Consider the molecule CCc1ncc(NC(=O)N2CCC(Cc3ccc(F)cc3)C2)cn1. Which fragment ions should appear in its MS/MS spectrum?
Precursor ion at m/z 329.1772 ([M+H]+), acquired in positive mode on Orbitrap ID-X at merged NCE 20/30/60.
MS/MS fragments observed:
SMALL PEAKS [below 5%]: 107.0602 [C6H7N2+]	109.0446 [C7H6F+]	123.0553 [C6H7N2O+]
MID-SIZE PEAKS [5-30%]: 81.0444 [C4H5N2+]	95.0601 [C5H7N2+]	99.0550 [C4H7N2O+]	122.0711 [C6H8N3+]	135.0427 [C6H5N3O+]	180.1182 [C11H15FN+]	329.1774 [C18H22FN4O+]
BIG PEAKS [above 30% of base peak]: 109.0757 [C6H9N2+]	150.0660 [C7H8N3O+]
